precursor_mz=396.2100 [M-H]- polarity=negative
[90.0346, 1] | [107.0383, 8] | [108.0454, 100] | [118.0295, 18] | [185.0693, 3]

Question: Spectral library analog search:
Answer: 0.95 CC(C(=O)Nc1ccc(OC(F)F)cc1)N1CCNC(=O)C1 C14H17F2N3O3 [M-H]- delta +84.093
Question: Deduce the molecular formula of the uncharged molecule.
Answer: C20H29F2N3O3
Question: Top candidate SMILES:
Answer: CC(C(=O)Nc1ccccc1OC(F)F)N1CCN(CC2CCOCC2)CC1
Question: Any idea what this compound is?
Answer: N-[2-(difluoromethoxy)phenyl]-2-{4-[(oxan-4-yl)methyl]piperazin-1-yl}propanamide
Question: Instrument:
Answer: Bruker timsTOF Pro 2
Question: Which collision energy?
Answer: 60 eV
Question: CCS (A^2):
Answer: 200.9
